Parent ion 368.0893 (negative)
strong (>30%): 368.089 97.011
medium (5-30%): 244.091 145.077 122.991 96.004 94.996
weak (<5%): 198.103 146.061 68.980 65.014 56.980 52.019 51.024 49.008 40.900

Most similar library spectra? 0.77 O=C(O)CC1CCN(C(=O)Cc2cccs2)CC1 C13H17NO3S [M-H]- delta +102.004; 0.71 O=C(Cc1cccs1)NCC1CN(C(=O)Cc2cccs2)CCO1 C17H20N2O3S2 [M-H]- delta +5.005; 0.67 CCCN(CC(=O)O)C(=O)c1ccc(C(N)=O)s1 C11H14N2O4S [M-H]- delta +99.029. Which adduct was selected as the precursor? [M-H]-. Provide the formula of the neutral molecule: C19H19N3OS2. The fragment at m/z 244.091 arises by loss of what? C6H4OS. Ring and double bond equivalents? 12. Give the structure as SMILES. Cc1cccc(-n2nc3c(c2NC(=O)Cc2cccs2)CSC3)c1C. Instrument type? Orbitrap ID-X, MSn scans merged into one pseudo-MS2. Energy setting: stepped or merged NCE 20/40/45/60.
